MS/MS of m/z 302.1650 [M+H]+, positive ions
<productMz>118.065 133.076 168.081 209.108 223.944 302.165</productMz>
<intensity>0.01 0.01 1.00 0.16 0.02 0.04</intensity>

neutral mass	301.1579
candidate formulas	C12H20F5N3 (-0.1 ppm), C20H19N3 (-0.6 ppm), C7H18F3N9O (-3.0 ppm), C17H20FN3O (-4.4 ppm), C7H24ClN9S (+4.4 ppm); 10 CHNOPSFCl formulas within 5 ppm
formula	C20H19N3
precursor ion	C20H20N3+
fragments	209.108 C14H13N2+, 168.081 C12H10N+
smiles	CC(=NN(c1ccccc1)c1ccccc1)c1ccc(N)cc1
instrument	Orbitrap ID-X
collision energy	NCE 20%
